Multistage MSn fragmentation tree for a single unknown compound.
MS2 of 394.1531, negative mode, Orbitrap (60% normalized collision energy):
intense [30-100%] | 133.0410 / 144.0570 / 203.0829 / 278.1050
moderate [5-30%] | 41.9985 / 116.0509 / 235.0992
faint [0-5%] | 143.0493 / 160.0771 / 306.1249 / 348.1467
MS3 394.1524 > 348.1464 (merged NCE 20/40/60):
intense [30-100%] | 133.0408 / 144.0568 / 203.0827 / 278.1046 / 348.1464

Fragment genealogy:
C20H20N5O4- -(CH2O2)-> C19H18N5O2-
Q: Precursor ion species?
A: [M+HCOO]-
Q: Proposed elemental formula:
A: C19H19N5O2
Q: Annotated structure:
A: c1(-c2cccc(C(=O)Nc3cccc(NC(=O)C(C)C)c3)c2)ncn[nH]1
